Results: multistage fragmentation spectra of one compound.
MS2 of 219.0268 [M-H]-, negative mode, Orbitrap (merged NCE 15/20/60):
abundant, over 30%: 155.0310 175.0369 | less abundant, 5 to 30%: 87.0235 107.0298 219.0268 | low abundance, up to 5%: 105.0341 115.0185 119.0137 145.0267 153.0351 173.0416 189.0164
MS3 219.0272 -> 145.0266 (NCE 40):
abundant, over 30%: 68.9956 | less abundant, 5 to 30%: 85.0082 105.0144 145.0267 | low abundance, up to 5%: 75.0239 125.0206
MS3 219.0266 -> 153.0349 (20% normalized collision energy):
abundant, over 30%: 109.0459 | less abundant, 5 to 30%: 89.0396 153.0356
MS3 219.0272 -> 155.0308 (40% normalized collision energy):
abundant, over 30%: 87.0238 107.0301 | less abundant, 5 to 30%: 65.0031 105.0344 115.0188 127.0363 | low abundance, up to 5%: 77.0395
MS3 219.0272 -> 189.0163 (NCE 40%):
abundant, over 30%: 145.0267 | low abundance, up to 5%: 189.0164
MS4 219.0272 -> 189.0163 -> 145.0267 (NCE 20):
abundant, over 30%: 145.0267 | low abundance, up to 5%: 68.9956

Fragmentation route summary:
C9H6F3O3- -(C2H2O3)-> C7H4F3-
C9H6F3O3- -(CF2O)-> C8H6FO2-
C9H6F3O3- -(CHFO2)-> C8H5F2O-
C9H6F3O3- -(CH2O)-> C8H4F3O2- -(CO2)-> C7H4F3-
Formula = C9H7F3O3
Smiles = O=C(O)C(O)c1cccc(C(F)(F)F)c1
Name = 3-(Trifluoromethyl)mandelic acid
